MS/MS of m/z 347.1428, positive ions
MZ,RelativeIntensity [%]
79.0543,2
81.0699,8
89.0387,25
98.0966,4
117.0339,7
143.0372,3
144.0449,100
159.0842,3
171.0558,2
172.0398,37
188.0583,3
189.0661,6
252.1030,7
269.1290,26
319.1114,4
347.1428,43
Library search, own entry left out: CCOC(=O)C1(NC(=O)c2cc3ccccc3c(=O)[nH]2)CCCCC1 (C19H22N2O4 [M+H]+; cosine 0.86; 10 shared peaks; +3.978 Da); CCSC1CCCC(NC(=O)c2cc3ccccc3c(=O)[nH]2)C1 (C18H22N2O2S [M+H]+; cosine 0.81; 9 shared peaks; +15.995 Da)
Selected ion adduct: [M+H]+
Candidate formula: C18H22N2O3S
Top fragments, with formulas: 269.1290 C16H17N2O2+; 252.1030 C16H14NO2+; 172.0398 C10H6NO2+; 144.0449 C9H6NO+; 81.0699 C6H9+
Best-matching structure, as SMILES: CCS(=O)C1CCCCC1NC(=O)c1cc2ccccc2c(=O)[nH]1
Which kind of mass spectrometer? Bruker timsTOF Pro 2
Which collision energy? stepped 20/40/60 eV
Collision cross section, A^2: 181.4
